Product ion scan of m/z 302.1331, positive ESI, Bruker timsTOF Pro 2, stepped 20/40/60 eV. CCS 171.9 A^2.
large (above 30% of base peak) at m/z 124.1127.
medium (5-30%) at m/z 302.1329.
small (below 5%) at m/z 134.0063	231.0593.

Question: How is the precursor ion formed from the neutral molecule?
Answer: [M+H]+
Question: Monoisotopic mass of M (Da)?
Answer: 301.1249
Question: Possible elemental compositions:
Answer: C11H22F2NO4P (+1.2 ppm), C13H17F6N (-2.3 ppm), C14H24NO2PS (-2.4 ppm), C16H19N3OS (+3.1 ppm), C9H20FN3O7 (-9.0 ppm); 31 CHNOPSFCl formulas within 10 ppm
Question: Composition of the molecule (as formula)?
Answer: C16H19N3OS
Question: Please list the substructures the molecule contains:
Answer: amide, tertiary amine, pyridine, pyrrolidine, thiophene
Question: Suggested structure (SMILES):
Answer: O=C(Nc1nccc2sccc12)C(C1CC1)N1CCCC1
Question: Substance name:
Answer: 2-cyclopropyl-2-(pyrrolidin-1-yl)-N-{thieno[3,2-c]pyridin-4-yl}acetamide
